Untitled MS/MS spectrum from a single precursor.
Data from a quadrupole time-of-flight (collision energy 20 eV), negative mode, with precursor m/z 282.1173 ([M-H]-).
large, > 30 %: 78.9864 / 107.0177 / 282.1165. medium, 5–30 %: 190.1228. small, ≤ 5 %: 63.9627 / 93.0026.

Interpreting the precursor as [M-H]- gives M = 282.1173 + 1.0073, i.e. 283.1246 Da.
Exam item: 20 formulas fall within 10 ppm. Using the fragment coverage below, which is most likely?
C14H21NO3S +1.3 ppm, 100%
C11H22FNO4S -2.8 ppm, 100%
C8H22N5O2PS +4.9 ppm, 100%
Rather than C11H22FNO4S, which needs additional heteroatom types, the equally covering C14H21NO3S is selected (+1.3 ppm, RDBE 5).
My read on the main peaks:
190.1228 C12H16NO-, loss of C2H4O2S
107.0177 C3H7O2S-, loss of C11H13NO
78.9864 CH3O2S-, loss of C13H17NO
63.9627 O2S-, loss of C14H20NO
Give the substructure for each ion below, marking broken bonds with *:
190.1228 *CC(=O)NCc1cccc(C(C)C)c1
107.0177 *CS(=O)(=O)CC
All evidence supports C14H21NO3S with the connectivity CCS(=O)(=O)CC(=O)NCc1cccc(C(C)C)c1.
